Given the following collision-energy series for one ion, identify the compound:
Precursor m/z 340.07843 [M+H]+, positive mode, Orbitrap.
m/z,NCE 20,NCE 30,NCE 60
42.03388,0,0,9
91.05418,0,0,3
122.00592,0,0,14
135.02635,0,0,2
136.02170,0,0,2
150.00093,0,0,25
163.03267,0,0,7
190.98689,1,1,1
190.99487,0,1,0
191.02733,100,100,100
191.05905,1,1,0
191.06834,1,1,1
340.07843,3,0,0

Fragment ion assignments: 191.02733 C9H7N2OS+. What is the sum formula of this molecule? C14H17N3O3S2. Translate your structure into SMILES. Cn1cc(C(=O)N2CCC(S(C)(=O)=O)C2)c(-c2cccs2)n1. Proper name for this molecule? 4-(3-methanesulfonylpyrrolidine-1-carbonyl)-1-methyl-3-(thiophen-2-yl)-1H-pyrazole.
